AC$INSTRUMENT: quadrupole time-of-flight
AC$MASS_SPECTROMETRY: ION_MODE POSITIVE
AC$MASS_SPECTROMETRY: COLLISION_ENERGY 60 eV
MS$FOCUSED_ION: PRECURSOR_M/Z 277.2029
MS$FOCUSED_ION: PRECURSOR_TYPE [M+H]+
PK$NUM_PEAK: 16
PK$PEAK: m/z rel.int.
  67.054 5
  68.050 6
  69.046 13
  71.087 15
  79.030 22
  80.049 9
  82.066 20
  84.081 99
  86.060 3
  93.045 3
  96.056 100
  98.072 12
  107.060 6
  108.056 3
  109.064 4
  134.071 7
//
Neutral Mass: 276.1950
Precursor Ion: C15H25N4O+
Fragments: 96.056 C4H6N3+; 84.081 C5H10N+; 79.030 C4H3N2+
Diagnostic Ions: 84.081 = tetrahydropyridinium (piperidine type)
Formula: C15H24N4O
Rdbe: 6
Groups: amide; aniline nitrogen; piperidine
Name: 2-ethyl-1-{4-[(pyrazin-2-yl)amino]piperidin-1-yl}butan-1-one
Smiles: CCC(CC)C(=O)N1CCC(Nc2cnccn2)CC1
